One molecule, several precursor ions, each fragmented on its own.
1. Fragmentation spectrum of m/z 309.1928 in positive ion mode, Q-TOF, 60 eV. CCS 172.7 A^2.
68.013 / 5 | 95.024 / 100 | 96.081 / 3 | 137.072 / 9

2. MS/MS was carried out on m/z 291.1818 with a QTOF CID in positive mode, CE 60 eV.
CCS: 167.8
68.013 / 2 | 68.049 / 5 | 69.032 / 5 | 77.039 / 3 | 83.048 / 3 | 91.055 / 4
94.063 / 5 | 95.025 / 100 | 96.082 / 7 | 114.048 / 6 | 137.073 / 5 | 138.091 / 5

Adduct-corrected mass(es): 308.1855 from 309.1928 as [M+H]+; 308.1851 from 291.1818 as [M+H-H2O]+.
{"formula": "C15H24N4O3", "fragments": "from the [M+H]+ precursor, 137.072 C7H9N2O+; 96.081 C6H10N+; 95.024 C4H3N2O+; 68.013 C3H2NO+", "smiles": "C1CCN(C(=O)c2cn(C(C)C)cn2)CC1(O)CC(=O)NC"}
